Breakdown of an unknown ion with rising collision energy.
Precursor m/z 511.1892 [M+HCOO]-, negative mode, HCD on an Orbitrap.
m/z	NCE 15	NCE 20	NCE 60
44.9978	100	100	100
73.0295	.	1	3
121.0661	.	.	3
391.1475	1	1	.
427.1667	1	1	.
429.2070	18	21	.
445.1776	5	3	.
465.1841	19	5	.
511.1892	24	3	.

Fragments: 465.1841 C25H31ClFO5-, 429.2070 C25H30FO5-, 44.9978 CHO2-
Formula: C25H32ClFO5
Name: Clobetasol propionate
Smiles: CCC(=O)OC1(C(=O)CCl)C(C)CC2C3CCC4=CC(=O)C=CC4(C)C3(F)C(O)CC21C
